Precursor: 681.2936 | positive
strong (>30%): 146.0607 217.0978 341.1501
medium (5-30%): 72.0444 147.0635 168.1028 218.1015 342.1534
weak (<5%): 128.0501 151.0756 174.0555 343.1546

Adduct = [2M+H]+
Formula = C19H20N2O4
Fragments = 341.1501 C19H21N2O4+, 217.0978 C12H13N2O2+, 146.0607 C9H8NO+
Smiles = COc1ccc(OCCNC(=O)C2CC(=O)Nc3ccccc32)cc1
Name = N-[2-(4-methoxyphenoxy)ethyl]-2-oxo-1,2,3,4-tetrahydroquinoline-4-carboxamide
Instrument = Bruker timsTOF Pro 2
Collision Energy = 20/40/60 eV combined
Ccs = 248.2
